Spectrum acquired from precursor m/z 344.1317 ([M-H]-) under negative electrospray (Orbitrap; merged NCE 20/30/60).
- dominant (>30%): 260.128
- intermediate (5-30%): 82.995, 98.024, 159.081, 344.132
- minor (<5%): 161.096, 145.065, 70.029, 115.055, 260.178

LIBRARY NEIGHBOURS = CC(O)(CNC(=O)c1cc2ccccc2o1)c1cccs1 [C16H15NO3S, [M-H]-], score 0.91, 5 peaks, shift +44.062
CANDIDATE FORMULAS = C13H24N5O2PS (+0.4 ppm), C9H21F2N7O3S (-1.4 ppm), C17H25F2NS2 (-1.9 ppm), C19H23NO3S (-2.6 ppm), C17H17F2N5O (-3.3 ppm); 31 CHNOPSFCl formulas within 5 ppm
FORMULA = C19H23NO3S
PRECURSOR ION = C19H22NO3S-
SMILES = CC(O)(CNC(=O)C1(c2ccccc2)CCOCC1)c1cccs1
